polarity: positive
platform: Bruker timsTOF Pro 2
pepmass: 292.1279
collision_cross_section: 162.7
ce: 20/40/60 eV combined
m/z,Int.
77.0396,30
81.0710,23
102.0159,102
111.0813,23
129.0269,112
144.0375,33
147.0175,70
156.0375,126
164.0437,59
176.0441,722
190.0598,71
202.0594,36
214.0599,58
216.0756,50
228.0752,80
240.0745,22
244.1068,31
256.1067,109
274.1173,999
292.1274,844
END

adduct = [M+H]+
precursor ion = C12H17F3N3O2+
formula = C12H16F3N3O2
groups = alcohol; aniline nitrogen; pyrrolidine; pyrimidine; trifluoromethyl
smiles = OCC(CO)C1CCN(c2nccc(C(F)(F)F)n2)C1
